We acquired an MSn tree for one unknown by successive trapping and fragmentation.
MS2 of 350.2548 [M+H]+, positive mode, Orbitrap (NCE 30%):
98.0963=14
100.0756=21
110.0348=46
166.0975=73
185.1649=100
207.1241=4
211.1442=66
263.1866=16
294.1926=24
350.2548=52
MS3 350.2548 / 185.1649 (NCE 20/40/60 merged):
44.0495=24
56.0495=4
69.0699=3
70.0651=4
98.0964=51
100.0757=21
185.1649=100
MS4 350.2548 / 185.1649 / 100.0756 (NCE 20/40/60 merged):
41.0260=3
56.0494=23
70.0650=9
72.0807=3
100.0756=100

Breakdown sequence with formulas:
C18H32N5O2+, minus C8H11N3O gives C10H21N2O+, minus C5H11N gives C5H10NO+
{"formula": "C18H31N5O2", "smiles": "CC(C)(C)n1cc(NC(=O)N2CCCC(CN3CCOCC3)C2)cn1"}
